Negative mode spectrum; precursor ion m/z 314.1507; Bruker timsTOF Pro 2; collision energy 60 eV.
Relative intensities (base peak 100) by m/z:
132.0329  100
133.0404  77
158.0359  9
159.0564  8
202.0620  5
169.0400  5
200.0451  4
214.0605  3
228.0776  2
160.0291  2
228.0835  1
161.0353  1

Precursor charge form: [M-H]-. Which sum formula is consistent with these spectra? C17H21N3O3. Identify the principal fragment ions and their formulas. 202.0620 C10H8N3O2-, 200.0451 C10H6N3O2-, 158.0359 C8H4N3O-, 133.0404 C7H5N2O-, 132.0329 C7H4N2O-. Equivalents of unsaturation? 9. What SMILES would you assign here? CCOC1CC(NC(=O)c2ccc3[nH]c(=O)[nH]c3c2)C12CCC2. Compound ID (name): N-{3-ethoxyspiro[3.3]heptan-1-yl}-2-oxo-2,3-dihydro-1H-1,3-benzodiazole-5-carboxamide.
